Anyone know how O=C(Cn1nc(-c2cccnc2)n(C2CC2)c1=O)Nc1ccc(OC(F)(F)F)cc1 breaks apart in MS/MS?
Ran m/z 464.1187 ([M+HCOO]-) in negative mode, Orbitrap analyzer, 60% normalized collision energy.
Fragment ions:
data = [(41.998,13),(44.998,3),(82.030,6),(84.991,44),(103.030,4),(111.056,19),(157.065,9),(160.039,4),(161.047,3),(172.088,15),(173.047,7),(176.033,63),(201.078,99),(204.028,3),(231.039,27),(258.026,100)]
